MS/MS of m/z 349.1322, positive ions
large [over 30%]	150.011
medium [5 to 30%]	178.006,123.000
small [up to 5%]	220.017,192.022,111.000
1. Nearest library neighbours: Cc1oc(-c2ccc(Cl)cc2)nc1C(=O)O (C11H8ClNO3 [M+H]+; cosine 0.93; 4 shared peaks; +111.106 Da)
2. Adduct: [M+H]+
3. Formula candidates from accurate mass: C18H21ClN2O3 (+2.5 ppm), C15H25Cl2F3O (+4.2 ppm), C14H25ClF3O2P (+4.7 ppm), C15H25ClN2O3S (-7.2 ppm), C19H24O2S2 (+9.1 ppm); 90 CHNOPSFCl formulas within 10 ppm
4. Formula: C18H21ClN2O3
5. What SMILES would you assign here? CCOC1CCN(C(=O)c2nc(-c3ccc(Cl)cc3)oc2C)CC1
6. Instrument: Bruker timsTOF Pro 2
7. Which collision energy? 60 eV
8. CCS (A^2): 186.1
